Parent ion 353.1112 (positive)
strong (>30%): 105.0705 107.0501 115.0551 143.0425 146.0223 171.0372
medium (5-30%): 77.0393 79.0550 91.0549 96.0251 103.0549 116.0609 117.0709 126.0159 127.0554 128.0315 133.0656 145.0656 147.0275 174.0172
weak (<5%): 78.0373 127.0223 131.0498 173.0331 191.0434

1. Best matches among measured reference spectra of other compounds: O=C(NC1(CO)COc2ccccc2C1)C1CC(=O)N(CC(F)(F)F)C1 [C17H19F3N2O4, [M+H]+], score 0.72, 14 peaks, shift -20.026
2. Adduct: [M+H]+
3. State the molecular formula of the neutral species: C17H15F3N2O3
4. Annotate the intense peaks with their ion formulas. 191.0434 C7H6F3N2O+; 174.0172 C7H3F3NO+; 146.0223 C6H3F3N+
5. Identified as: N-[3-(hydroxymethyl)-3,4-dihydro-2H-1-benzopyran-3-yl]-6-(trifluoromethyl)pyridine-3-carboxamide
6. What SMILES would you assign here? O=C(NC1(CO)COc2ccccc2C1)c1ccc(C(F)(F)F)nc1
7. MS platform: Bruker timsTOF Pro 2
8. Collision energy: 60 eV
9. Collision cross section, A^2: 179.2
